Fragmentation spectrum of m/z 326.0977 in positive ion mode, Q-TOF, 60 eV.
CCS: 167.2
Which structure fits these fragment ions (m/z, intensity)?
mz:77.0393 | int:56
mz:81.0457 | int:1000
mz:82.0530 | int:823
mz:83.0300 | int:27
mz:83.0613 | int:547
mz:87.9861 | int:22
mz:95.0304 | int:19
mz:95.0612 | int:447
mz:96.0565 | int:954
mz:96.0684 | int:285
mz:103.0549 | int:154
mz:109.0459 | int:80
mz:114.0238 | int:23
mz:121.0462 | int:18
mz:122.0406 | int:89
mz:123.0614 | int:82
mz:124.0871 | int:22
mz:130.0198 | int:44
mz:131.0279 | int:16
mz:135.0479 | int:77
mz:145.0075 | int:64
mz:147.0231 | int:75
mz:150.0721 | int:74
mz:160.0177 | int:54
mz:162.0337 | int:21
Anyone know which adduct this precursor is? [M+H]+
Substructure-indicative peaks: 109.0459 = fluorobenzyl
Candidate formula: C14H16FN3O3S
What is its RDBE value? 8
What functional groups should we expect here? sulfonamide, benzene ring, morpholine, imidazole, aryl fluoride
Structure, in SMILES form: Cn1cnc(S(=O)(=O)N2CCOCC2c2cccc(F)c2)c1
